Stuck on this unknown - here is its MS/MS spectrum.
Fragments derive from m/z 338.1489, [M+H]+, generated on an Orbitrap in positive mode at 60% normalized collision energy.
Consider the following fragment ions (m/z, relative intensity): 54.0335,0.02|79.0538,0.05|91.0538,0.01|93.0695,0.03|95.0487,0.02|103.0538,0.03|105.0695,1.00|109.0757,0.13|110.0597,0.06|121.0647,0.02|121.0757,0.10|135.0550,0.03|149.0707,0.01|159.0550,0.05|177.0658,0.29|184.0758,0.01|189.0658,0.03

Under [M+H]+, neutral M equals 338.1489 - 1.0073 = 337.1416 Da.
Note: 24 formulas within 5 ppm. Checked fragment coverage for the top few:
C13H20N7O2P 0.0 ppm, 100%
C14H20ClN7O -0.5 ppm, 100%
C19H19N3O3 -3.0 ppm, 100%
Tied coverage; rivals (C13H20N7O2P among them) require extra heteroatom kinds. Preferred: C19H19N3O3, -3.0 ppm, RDBE 12.
Sub-formulas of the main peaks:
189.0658 C10H9N2O2+, loss of C9H11NO
177.0658 C9H9N2O2+, loss of C10H11NO
159.0550 C9H7N2O+, loss of C10H13NO2
105.0695 C8H9+, loss of C11H11N3O3
103.0538 C8H7+, loss of C11H13N3O3
79.0538 C6H7+, loss of C13H13N3O3
Fragment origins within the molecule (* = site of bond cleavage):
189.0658 *COc1cc(=O)n2cccc(C)c2n1
177.0658 *Oc1cc(=O)n2cccc(C)c2n1
159.0550 *c1cc(=O)n2cccc(C)c2n1
105.0695 *Cc1ccc(C)cc1
Spectrum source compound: Cc1ccc(CNC(=O)COc2cc(=O)n3cccc(C)c3n2)cc1, C19H19N3O3.
